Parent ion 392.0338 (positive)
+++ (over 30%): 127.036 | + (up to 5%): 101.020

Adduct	[M+H]+
Formula	C16H13ClF3NO3S
Smiles	CC(C(=O)Nc1ccc(Cl)cc1F)S(=O)(=O)Cc1ccc(F)c(F)c1
Instrument	Bruker timsTOF Pro 2
Collision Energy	40 eV
Ccs	175.2
